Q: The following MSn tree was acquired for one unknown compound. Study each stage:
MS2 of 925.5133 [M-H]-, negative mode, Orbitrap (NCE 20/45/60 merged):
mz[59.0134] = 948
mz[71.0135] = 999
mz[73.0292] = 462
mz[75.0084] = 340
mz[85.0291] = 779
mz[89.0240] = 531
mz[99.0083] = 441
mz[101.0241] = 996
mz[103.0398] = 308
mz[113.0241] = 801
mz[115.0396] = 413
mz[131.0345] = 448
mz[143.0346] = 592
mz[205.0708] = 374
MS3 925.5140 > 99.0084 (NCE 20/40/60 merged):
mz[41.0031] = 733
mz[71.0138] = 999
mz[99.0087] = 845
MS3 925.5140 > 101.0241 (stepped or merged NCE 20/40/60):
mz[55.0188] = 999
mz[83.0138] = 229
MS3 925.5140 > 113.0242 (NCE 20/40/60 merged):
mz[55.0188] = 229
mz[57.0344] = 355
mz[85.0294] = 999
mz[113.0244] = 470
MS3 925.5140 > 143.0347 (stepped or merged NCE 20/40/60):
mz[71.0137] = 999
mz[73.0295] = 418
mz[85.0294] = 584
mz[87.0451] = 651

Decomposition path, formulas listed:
C48H77O17- -(C44H74O14)-> C4H3O3-
C48H77O17- -(C44H72O14)-> C4H5O3-
C48H77O17- -(C43H72O14)-> C5H5O3-
C48H77O17- -(C42H70O13)-> C6H7O4-
1. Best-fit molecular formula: C48H78O17
2. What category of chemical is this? Prenol lipids / Terpene glycosides
3. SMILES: CC1OC(OC2C(OC3C(OC4CCC5(C)C(CCC6(C)C5CC=C5C7CC(C)(C)CC(O)C7(C)CCC56C)C4(C)C)OC(C(=O)O)C(O)C3O)OC(CO)C(O)C2O)C(O)C(O)C1O
4. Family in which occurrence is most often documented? Fabaceae
